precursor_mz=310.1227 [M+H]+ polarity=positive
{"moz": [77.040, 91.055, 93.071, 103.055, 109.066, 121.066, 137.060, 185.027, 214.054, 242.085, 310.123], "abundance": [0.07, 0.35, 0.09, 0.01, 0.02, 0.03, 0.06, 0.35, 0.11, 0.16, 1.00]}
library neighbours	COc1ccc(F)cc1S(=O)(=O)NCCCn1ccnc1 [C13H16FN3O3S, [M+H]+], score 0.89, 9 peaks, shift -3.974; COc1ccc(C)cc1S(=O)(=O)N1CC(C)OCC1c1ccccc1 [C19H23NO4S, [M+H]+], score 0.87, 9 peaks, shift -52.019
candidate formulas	C14H19N3O3S (+2.3 ppm), C13H24ClNO3S (-3.6 ppm), C10H19N3O8 (-5.8 ppm), C16H17F2NO3 (-7.2 ppm), C16H20ClNO3 (+7.3 ppm); 36 CHNOPSFCl formulas within 10 ppm
formula	C14H19N3O3S
groups	methoxy, sulfonamide, benzene ring, imidazole
smiles	COc1ccc(C)cc1S(=O)(=O)NCCCn1ccnc1
instrument	Bruker timsTOF Pro 2
collision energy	20/40/60 eV combined
ccs	170.9
